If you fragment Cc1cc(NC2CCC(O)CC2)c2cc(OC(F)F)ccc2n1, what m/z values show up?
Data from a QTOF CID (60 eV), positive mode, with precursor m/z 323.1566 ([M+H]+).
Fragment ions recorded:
[175.087,100] / [158.084,83] [C10H10N2+] / [157.077,40] / [146.085,32] / [225.084,24] [C11H11F2N2O+] / [130.066,12] / [131.071,8] [C9H9N+] / [174.079,6] [C10H10N2O+] / [81.071,5] [C6H9+] / [132.070,5] / [79.055,4] / [205.078,4] [C11H10FN2O+] / [103.055,3] / [120.081,2]
Ion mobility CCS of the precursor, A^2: 178.1
